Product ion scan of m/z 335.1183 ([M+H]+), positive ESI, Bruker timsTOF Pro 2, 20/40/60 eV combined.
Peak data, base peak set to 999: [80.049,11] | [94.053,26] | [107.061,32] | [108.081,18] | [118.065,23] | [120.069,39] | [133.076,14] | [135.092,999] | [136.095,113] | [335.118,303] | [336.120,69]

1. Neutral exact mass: 334.1100
2. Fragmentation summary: 135.092 C8H11N2+, 120.069 C7H8N2+, 107.061 C6H7N2+
3. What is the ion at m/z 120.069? C7H8N2+
4. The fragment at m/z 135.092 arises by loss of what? C7H8N2O3S
5. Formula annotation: C15H18N4O3S
6. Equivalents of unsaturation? 9
7. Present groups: amide; sulfonamide; benzene ring; imidazole
8. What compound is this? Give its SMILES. NC(=O)c1cccc(S(=O)(=O)NCc2cn3c(n2)CCCC3)c1
